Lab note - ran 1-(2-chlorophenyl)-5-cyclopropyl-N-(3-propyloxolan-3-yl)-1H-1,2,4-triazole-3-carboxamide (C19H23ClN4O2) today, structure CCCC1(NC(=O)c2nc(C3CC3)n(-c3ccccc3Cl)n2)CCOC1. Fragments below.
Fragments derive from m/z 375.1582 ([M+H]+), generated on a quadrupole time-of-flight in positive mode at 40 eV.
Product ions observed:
-----
[113.097] 2 C7H13O+
[151.006] 6
[179.002] 2
[245.060] 3
[246.043] 100 C12H9ClN3O+
[263.070] 8 C12H12ClN4O+
[264.057] 6
-----
Collision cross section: 192.6
